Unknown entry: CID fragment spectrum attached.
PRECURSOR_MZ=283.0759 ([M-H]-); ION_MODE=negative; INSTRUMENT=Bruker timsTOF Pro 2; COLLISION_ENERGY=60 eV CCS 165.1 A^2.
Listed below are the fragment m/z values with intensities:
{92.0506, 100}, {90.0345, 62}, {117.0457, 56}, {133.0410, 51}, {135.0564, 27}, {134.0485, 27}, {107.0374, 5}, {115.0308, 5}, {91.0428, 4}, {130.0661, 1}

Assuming [M-H]-, subtracting the adduct gives 283.0759 + 1.0073 = 284.0832 Da for the neutral.
Of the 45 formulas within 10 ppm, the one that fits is C12H16N2O4S (+0.3 ppm, RDBE 6).
Key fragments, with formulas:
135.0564 C7H7N2O-, loss of C5H8O3S
134.0485 C7H6N2O-, loss of C5H9O3S
133.0410 C7H5N2O-, loss of C5H10O3S
117.0457 C7H5N2-, loss of C5H10O4S
115.0308 C7H3N2-, loss of C5H12O4S
92.0506 C6H6N-, loss of C6H9NO4S
91.0428 C6H5N-, loss of C6H10NO4S
90.0345 C6H4N-, loss of C6H11NO4S
The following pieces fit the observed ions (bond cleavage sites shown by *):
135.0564 *Nc1ccc(C(N)=O)cc1
134.0485 *Nc1ccc(C(N)=O)cc1
133.0410 *Nc1ccc(C(N)=O)cc1
92.0506 *Nc1ccc(*)cc1
The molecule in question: 4-[(oxolan-2-yl)methanesulfonamido]benzamide (C12H16N2O4S), SMILES NC(=O)c1ccc(NS(=O)(=O)CC2CCCO2)cc1.
